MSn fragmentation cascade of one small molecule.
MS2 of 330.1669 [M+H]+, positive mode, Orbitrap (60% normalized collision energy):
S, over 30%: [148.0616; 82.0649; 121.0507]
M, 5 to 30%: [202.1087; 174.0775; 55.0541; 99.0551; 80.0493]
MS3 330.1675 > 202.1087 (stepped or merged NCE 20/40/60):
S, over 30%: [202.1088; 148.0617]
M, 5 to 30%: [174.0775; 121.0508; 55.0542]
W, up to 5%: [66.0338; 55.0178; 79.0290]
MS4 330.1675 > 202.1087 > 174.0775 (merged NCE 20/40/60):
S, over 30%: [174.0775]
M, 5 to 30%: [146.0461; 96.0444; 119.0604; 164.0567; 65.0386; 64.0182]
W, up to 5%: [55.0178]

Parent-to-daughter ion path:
C15H20N7O2+ -(C5H8N2O2)-> C10H12N5+ -(C2H4)-> C8H8N5+
{"formula": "C15H19N7O2", "smiles": "O=C1CN(C(=O)C2CCN(c3ccc4nncn4n3)CC2)CCN1"}
